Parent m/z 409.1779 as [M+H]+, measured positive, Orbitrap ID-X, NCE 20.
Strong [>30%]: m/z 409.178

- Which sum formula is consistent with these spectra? C21H21FN6O2
- Determine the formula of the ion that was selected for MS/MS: C21H22FN6O2+
